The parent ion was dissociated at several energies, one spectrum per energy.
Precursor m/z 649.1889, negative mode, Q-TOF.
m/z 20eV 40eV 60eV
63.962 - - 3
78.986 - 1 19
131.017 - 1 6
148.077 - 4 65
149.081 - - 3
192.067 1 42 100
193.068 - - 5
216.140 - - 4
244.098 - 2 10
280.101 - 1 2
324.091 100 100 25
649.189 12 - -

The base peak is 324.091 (C15H18NO5S-) when the collision energy is low and 192.067 (C10H10NO3-) when it is high.
ADDUCT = [2M-H]-
FRAGMENTS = 324.091 C15H18NO5S-, 192.067 C10H10NO3-, 148.077 C9H10NO-, 78.986 CH3O2S-
FORMULA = C15H19NO5S
SMILES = CC1(NC(=O)CCc2ccc(C(=O)O)cc2)CCS(=O)(=O)C1
NAME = 4-{2-[(3-methyl-1,1-dioxo-1lambda6-thiolan-3-yl)carbamoyl]ethyl}benzoic acid
